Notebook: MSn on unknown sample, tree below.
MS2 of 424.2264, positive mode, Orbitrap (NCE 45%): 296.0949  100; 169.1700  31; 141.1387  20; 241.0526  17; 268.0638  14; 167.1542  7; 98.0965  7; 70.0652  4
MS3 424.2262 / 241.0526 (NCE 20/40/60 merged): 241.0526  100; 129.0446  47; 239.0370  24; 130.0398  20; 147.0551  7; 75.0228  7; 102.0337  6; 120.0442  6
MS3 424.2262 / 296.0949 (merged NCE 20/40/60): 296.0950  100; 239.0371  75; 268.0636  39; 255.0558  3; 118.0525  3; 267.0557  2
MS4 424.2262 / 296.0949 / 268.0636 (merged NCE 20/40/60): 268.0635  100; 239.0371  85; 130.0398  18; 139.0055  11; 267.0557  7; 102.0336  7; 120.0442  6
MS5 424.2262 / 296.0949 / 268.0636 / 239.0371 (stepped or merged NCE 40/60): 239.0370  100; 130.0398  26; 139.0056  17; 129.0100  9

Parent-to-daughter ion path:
C24H31ClN5+, minus C10H21N3 gives C14H10ClN2+
C24H31ClN5+, minus C7H16N2 gives C17H15ClN3+, minus C2H4 gives C15H11ClN3+, minus CH3N gives C14H8ClN2+
ADDUCT: [M+H]+
FORMULA: C24H30ClN5
NAME: 2-(4-chlorophenyl)-N-[3-(4-propylpiperazin-1-yl)propyl]quinazolin-4-amine
SMILES: CCCN1CCN(CCCNc2nc(-c3ccc(Cl)cc3)nc3ccccc23)CC1
